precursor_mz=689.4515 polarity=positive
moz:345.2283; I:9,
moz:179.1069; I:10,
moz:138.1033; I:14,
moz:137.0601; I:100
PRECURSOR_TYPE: [2M+H]+. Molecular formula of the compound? C19H28N4O2. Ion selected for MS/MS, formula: C38H57N8O4+. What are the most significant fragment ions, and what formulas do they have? 345.2283 C19H29N4O2+, 179.1069 C11H15O2+, 138.1033 C7H12N3+, 137.0601 C8H9O2+. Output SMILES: c1c(CNCc2nnc3n2CCCCC3)ccc(OC(C)C)c1OC. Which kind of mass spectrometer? Bruker timsTOF Pro 2. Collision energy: 60 eV. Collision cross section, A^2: 262.1.
